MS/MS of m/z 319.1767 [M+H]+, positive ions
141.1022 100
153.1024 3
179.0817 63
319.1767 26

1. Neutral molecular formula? C16H22N4O3
2. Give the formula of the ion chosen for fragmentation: C16H23N4O3+
3. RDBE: 8
4. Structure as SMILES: COCCc1ccnc(NC(=O)N2CC(NC(=O)C3CC3)C2)c1
5. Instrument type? Orbitrap ID-X
6. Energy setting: 15% (normalized)
